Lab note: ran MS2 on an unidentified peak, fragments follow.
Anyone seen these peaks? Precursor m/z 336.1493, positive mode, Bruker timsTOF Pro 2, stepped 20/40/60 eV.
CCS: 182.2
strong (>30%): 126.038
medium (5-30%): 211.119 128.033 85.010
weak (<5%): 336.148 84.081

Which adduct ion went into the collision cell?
[M+H]+
What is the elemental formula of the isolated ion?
C15H22N5O2S+
Peak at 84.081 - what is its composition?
C5H10N+
Neutral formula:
C15H21N5O2S
From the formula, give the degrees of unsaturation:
8
Write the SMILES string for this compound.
c1(CN2CCC(n3cc(C(=O)OC)nn3)CC2)sc(C)nc1C
Best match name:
methyl 1-{1-[(2,4-dimethyl-1,3-thiazol-5-yl)methyl]piperidin-4-yl}-1H-1,2,3-triazole-4-carboxylate
